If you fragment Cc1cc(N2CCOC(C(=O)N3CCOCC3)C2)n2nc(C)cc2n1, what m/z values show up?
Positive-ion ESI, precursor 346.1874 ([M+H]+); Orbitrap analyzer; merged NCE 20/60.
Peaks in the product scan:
```
70.0286 / 3 <C3H4NO+>
107.0602 / 2 <C6H7N2+>
148.0867 / 4 <C8H10N3+>
162.0896 / 3 <C8H10N4+>
162.1027 / 4
175.0978 / 6 <C9H11N4+>
189.1134 / 10 <C10H13N4+>
191.1053 / 2
192.1131 / 2
204.1132 / 2 <C11H14N3O+>
217.1085 / 5 <C11H13N4O+>
231.1242 / 7 <C12H15N4O+>
346.1869 / 100 <C17H24N5O3+>
```
